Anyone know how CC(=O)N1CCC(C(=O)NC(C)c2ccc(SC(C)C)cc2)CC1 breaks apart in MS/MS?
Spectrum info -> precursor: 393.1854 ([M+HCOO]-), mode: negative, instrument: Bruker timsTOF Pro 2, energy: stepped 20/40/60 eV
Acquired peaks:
Peak m/z;RelativeIntensity
347.1811;1.000
289.1041;0.314
305.1712;0.278
150.0371;0.116
247.0905;0.070
305.1633;0.065
289.1158;0.057
Ion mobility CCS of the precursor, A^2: 205.1
